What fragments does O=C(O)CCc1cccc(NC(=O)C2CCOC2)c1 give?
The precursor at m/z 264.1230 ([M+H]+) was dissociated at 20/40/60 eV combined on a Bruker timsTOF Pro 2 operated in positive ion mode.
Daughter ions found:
77.040,25 [C6H5+];99.045,77 [C5H7O2+];
103.055,49 [C8H7+];106.066,53 [C7H8N+];
120.082,56 [C8H10N+];128.050,29 [C9H6N+];
130.066,34 [C9H8N+];148.077,999 [C9H10NO+];
166.087,28 [C9H12NO2+];228.103,38 [C14H14NO2+];
246.113,52 [C14H16NO3+]
